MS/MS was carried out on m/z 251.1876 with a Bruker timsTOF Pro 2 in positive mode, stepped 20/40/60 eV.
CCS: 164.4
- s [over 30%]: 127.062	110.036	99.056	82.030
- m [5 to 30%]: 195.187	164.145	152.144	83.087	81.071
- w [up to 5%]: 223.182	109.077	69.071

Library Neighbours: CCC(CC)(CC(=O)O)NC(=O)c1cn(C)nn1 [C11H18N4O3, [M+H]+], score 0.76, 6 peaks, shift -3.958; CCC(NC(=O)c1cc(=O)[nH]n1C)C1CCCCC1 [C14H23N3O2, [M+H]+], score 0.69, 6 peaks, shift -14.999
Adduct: [M+H]+
Neutral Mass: 250.1794
Candidate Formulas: C11H27N2O2P (-2.8 ppm), C13H22N4O (+3.8 ppm), C12H26O5 (+9.2 ppm); 6 CHNOPSFCl formulas within 10 ppm
Formula: C13H22N4O
Fragments: 152.144 C10H18N+; 127.062 C4H7N4O+; 110.036 C4H4N3O+; 83.087 C6H11+; 82.030 C4H4NO+
Rdbe: 5
Smiles: CCCCC1CCCC1NC(=O)c1cn(C)nn1
Name: N-(2-butylcyclopentyl)-1-methyl-1H-1,2,3-triazole-4-carboxamide
